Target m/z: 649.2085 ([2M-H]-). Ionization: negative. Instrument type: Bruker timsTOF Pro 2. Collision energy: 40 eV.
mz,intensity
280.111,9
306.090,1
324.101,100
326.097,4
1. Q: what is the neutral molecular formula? C16H20ClNO4
2. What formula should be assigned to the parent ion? C32H39Cl2N2O8-
3. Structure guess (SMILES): Cc1cc(C(=O)NCC2(CC(=O)O)CCOCC2)ccc1Cl
